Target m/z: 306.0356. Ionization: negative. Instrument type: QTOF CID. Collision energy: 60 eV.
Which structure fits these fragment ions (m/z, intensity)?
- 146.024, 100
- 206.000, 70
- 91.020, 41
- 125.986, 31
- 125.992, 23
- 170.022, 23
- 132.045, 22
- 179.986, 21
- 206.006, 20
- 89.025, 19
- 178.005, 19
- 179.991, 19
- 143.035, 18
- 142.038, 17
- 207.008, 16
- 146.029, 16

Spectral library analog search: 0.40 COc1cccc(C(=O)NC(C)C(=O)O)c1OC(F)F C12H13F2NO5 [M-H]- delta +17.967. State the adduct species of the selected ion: [M-H]-. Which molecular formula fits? C12H12ClF2NO4. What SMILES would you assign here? COc1cc(C(=O)NC(CC(F)F)C(=O)O)ccc1Cl. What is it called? 2-[(4-chloro-3-methoxyphenyl)formamido]-4,4-difluorobutanoic acid.
